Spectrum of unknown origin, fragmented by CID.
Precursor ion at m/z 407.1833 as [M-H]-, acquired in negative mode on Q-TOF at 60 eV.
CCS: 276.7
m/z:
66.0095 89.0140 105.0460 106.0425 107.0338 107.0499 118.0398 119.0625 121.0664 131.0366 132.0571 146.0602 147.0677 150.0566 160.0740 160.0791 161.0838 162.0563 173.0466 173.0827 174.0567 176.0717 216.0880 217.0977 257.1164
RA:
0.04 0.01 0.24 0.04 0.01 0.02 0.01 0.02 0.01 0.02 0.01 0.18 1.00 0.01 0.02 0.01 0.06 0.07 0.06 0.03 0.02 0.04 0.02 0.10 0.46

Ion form [M-H]-; neutral M computed as 407.1833 + 1.0073 = 408.1906.
Elemental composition C21H24N6O3 (-1.0 ppm, RDBE 13), picked from 119 formulas within 10 ppm.
Interpretation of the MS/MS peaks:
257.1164 C12H13N6O-, loss of C9H10O2
217.0977 C12H13N2O2-, loss of C9H10N4O
176.0717 C10H10NO2-, loss of C11H13N5O
173.0466 C8H5N4O-, loss of C13H18N2O2
162.0563 C9H8NO2-, loss of C12H15N5O
147.0677 C7H7N4-, loss of C14H16N2O3
146.0602 C9H8NO-, loss of C12H15N5O2
Suggested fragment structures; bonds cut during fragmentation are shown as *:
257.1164 *N1CCN(C(=O)c2nc3nc(C)cc(C)n3n2)CC1
173.0466 *C(=O)c1nc2nc(C)cc(C)n2n1
162.0563 *N(*)C(=O)c1ccc(C)c(OC)c1
147.0677 *c1nc2nc(C)cc(C)n2n1
Name: 1-{5,7-dimethyl-[1,2,4]triazolo[1,5-a]pyrimidine-2-carbonyl}-4-(3-methoxy-4-methylbenzoyl)piperazine; Formula: C21H24N6O3; SMILES: COc1cc(C(=O)N2CCN(C(=O)c3nc4nc(C)cc(C)n4n3)CC2)ccc1C
